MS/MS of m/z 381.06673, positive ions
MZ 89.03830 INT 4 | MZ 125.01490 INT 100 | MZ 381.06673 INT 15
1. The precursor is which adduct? [M+H]+
2. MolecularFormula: C17H17ClN2O4S
3. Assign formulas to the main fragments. 125.01490 C7H6Cl+; 89.03830 C7H5+
4. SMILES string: O=C(Nc1ccc(=O)n(Cc2ccccc2Cl)c1)C1CCS(=O)(=O)C1
5. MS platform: Orbitrap ID-X
6. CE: merged NCE 20/30/60
